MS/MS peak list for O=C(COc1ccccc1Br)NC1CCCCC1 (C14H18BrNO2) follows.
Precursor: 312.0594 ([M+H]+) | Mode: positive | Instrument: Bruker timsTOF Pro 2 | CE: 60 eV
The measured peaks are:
75.0236:0.12 "C6H3+"
76.0311:0.19 "C6H4+"
77.0387:0.22 "C6H5+"
78.0467:1.00 "C6H6+"
105.0341:0.08 "C7H5O+"
106.0416:0.07 "C7H6O+"
154.9499:0.82 "C6H4Br+"
156.9650:0.10 "C6H6Br+"
184.9577:0.10
CCS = 165.0
